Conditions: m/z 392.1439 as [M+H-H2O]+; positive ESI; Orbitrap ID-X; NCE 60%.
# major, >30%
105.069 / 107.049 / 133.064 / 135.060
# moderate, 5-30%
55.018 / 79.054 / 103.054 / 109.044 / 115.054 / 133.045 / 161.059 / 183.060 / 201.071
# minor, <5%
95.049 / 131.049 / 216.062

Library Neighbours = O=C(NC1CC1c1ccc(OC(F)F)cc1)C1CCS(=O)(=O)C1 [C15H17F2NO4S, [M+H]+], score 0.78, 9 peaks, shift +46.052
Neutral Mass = 409.1489
Candidate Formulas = C15H27ClF3NO6 (-1.7 ppm), C14H31Cl2FN3O3P (+1.9 ppm), C14H27F4N3O2S2 (-2.2 ppm), C24H21F2NO3 (-4.3 ppm); 74 CHNOPSFCl formulas within 5 ppm
Formula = C24H21F2NO3
Precursor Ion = C24H20F2NO2+
Fragments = 201.071 C13H10FO+; 135.060 C9H8F+; 133.064 C9H9O+; 133.045 C9H6F+; 115.054 C9H7+; 107.049 C7H7O+; 105.069 C8H9+; 79.054 C6H7+
Diagnostic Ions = 109.044 = fluorobenzyl
Name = Ezetimibe
Smiles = O=C1C(CCC(O)c2ccc(F)cc2)C(c2ccc(O)cc2)N1c1ccc(F)cc1
